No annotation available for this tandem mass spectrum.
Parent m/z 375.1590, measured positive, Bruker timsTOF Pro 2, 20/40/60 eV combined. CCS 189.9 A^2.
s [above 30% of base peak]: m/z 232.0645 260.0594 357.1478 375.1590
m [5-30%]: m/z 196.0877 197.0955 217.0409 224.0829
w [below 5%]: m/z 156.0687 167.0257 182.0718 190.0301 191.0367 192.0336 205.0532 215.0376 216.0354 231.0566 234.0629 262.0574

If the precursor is [M+H]+, then M = 375.1590 - 1.0073 = 374.1517 Da.
102 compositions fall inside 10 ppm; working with C19H23ClN4O2 (+2.1 ppm; RDBE 10).
Subformula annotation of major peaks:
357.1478 C19H22ClN4O+, loss of water (H2O)
260.0594 C13H11ClN3O+, loss of C6H13NO
232.0645 C12H11ClN3+, loss of C7H13NO2
224.0829 C12H15ClNO+, loss of C7H9N3O
217.0409 C13H10ClO+, loss of C6H14N4O
196.0877 C12H10N3+, loss of C7H14ClNO2
Structure: Clc1ccc(Nc2nc(C)cc(C)n2)cc1C(=O)N1CCCC(C)(O)C1 (C19H23ClN4O2).
